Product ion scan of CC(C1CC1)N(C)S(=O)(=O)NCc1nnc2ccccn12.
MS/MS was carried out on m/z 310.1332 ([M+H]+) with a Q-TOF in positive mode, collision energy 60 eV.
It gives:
78.0354:356 92.0379:93 92.0508:32 93.0458:999 119.0486:592 120.0564:579[C6H6N3+] 132.0568:215[C7H6N3+] 133.0642:583 145.0522:45[C7H5N4+] 146.0596:150 147.0672:278[C7H7N4+] 211.0292:94[C7H7N4O2S+]
Ion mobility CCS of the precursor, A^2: 170.2
